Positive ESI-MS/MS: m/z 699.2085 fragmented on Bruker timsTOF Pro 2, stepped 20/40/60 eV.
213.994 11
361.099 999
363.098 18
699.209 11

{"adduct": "[2M+Na]+", "neutral_mass": "338.1089", "formula": "C19H18N2O2S"}
